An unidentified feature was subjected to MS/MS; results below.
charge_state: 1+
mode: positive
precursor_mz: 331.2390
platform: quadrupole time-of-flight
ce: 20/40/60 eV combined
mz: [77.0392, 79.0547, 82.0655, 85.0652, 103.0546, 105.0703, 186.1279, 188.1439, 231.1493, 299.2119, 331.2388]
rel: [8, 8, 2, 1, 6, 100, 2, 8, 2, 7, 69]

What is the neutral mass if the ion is [M+H]+? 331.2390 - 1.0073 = 330.2317 Da.
We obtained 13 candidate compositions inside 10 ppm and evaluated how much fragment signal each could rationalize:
C13H30N8S +0.9 ppm, 82%
C20H30N2O2 +3.0 ppm, 100%
C13H27FN8O +7.7 ppm, 89%
C25H30 -9.2 ppm, 85%
Top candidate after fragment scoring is C20H30N2O2 at +3.0 ppm with RDBE 7.
Subformula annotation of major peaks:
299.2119 C19H27N2O+, loss of methanol (CH4O)
188.1439 C13H18N+, loss of C7H13NO2
105.0703 C8H9+, loss of C12H22N2O2
103.0546 C8H7+, loss of C12H24N2O2
79.0547 C6H7+, loss of C14H24N2O2
77.0392 C6H5+, loss of C14H26N2O2; phenyl
Substructures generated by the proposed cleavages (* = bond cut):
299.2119 *C1(CC(=O)NC2CCN(Cc3ccccc3C)CC2)CCC1
188.1439 *C1CCN(Cc2ccccc2C)CC1
105.0703 *Cc1ccccc1C
103.0546 *Cc1ccccc1C
What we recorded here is 2-(1-methoxycyclobutyl)-N-{1-[(2-methylphenyl)methyl]piperidin-4-yl}acetamide, with formula C20H30N2O2 and SMILES COC1(CC(=O)NC2CCN(Cc3ccccc3C)CC2)CCC1.
A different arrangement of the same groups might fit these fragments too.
